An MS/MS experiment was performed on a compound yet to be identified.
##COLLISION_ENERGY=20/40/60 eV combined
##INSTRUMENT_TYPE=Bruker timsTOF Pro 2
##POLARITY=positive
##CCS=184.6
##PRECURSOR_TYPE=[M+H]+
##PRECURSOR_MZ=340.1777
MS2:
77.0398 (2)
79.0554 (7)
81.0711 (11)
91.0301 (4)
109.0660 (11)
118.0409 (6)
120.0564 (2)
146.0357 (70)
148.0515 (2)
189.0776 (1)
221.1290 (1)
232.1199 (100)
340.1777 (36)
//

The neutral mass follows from [M+H]+ as 340.1777 - 1.0073 = 339.1704 Da.
Elemental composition C18H21N5O2 (+2.6 ppm, RDBE 11), picked from 33 formulas within 10 ppm.
Which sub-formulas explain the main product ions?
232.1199 C11H14N5O+, loss of C7H8O
146.0357 C7H4N3O+, loss of C11H18N2O
118.0409 C6H4N3+, loss of C12H18N2O2
109.0660 C7H9O+, loss of C11H13N5O
91.0301 C5H3N2+, loss of C13H19N3O2
81.0711 C6H9+, loss of C12H13N5O2
79.0554 C6H7+, loss of C12H15N5O2
Bond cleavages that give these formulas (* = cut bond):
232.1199 *N1CCN(C(=O)c2cnc3cccnn23)CC1
146.0357 *C(=O)c1cnc2cccnn12
118.0409 *c1cnc2cccnn12
109.0660 *C(=O)C1CC12CCC2
Assigned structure C1CN(C(=O)c2cnc3cccnn23)CCN1C(=O)C1CC12CCC2; molecular formula C18H21N5O2.
